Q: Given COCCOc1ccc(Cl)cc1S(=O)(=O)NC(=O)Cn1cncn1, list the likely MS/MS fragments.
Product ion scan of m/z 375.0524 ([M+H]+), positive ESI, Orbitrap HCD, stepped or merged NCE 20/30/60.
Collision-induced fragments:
216.9721:100[C8H6ClO3S+] 59.0490:82[C3H7O+] 248.9985:61[C9H10ClO4S+] 174.9615:54[C6H4ClO2S+] 130.9715:38[C5H4ClS+] 158.9664:36[C6H4ClOS+] 98.9994:34[C5H4Cl+] 125.0150:34[C7H6Cl+]
